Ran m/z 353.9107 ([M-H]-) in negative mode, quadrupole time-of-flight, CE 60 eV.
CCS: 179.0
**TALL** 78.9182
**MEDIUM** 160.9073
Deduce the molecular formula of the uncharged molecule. C9H10BrNO5S2. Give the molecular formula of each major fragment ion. 160.9073 C4H2BrS-, 78.9182 Br-. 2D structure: c1cc(Br)c(S(=O)(=O)N2CCOCC2C(=O)O)s1. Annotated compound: 4-[(3-bromothiophen-2-yl)sulfonyl]morpholine-3-carboxylic acid.
